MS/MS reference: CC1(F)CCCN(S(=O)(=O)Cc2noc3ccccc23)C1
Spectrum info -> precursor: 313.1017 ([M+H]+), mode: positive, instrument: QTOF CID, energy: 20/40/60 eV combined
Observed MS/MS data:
>30%: 82.0653 [C5H8N+],97.0885 [C6H11N+],132.0455,229.1340. 5-30%: 75.0083,76.0192,77.0388 [C6H5+],77.0451,80.0495 [C5H6N+],81.0586 [C5H7N+],96.0818 [C6H10N+],102.0340 [C7H4N+],104.0497 [C7H6N+],105.0348,106.0647 [C7H8N+],110.0966.
